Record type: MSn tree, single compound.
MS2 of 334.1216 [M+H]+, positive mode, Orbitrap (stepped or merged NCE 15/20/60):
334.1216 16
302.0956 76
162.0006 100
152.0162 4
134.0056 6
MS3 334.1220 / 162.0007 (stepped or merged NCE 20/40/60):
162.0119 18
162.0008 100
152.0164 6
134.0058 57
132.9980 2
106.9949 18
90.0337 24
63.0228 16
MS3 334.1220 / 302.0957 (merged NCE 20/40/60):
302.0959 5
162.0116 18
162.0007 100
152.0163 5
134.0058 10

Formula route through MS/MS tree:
C16H20N3O3S+, minus C8H16N2O2 gives C8H4NOS+
C16H20N3O3S+, minus CH4O gives C15H16N3O2S+
Q: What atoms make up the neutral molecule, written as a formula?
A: C16H19N3O3S
Q: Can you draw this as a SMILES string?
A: COC(=O)N1CCC(CNC(=O)c2ccc3ncsc3c2)CC1
